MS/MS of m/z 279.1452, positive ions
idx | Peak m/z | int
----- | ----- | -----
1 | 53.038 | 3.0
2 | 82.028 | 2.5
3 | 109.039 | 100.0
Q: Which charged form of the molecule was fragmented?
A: [M+H]+
Q: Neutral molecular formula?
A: C13H18N4O3
Q: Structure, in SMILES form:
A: O=C1C(N(CCC)C(=O)c2cnn(C)c2)CC(=O)N1C
Q: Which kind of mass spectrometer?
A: Orbitrap ID-X
Q: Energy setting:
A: NCE 15/20/60 merged
